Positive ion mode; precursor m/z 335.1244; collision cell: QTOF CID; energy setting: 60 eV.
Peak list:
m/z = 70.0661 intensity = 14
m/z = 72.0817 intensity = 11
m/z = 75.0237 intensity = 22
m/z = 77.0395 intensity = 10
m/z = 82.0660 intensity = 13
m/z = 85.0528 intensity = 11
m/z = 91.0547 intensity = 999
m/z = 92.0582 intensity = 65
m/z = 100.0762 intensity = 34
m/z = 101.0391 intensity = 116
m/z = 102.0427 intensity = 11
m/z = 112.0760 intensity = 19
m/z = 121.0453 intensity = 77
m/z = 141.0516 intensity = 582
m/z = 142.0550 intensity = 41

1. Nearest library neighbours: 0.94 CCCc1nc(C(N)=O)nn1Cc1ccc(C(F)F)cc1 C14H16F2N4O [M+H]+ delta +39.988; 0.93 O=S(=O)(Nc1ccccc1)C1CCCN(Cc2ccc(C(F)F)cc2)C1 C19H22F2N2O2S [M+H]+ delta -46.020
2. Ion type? [M+H]+
3. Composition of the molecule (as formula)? C14H20F2N2O3S
4. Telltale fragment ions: 100.0762 = methylene-morpholinium; 91.0547 = benzyl/tropylium
5. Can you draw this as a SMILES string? CN1CCOC(CNS(=O)(=O)Cc2ccc(C(F)F)cc2)C1
6. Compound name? 1-[4-(difluoromethyl)phenyl]-N-[(4-methylmorpholin-2-yl)methyl]methanesulfonamide
